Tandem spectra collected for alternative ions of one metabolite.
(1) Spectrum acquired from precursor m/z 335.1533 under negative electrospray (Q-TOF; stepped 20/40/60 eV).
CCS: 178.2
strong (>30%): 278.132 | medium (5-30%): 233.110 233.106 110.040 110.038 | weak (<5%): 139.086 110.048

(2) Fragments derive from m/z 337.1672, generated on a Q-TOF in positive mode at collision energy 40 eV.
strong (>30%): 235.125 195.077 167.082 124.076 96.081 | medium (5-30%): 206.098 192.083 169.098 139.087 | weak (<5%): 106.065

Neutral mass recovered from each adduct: 336.1606 from 335.1533 as [M-H]-; 336.1599 from 337.1672 as [M+H]+.
formula: C16H21FN4O3
fragments: from the [M-H]- precursor, 278.132 C14H17FN3O2-; 233.110 C13H14FN2O-; 139.086 C7H11N2O-; 110.048 C5H6N2O-; 110.040 C6H5FN-
smiles: CNC(=O)NC(=O)CN1CCC(C(=O)Nc2ccc(F)cc2)CC1
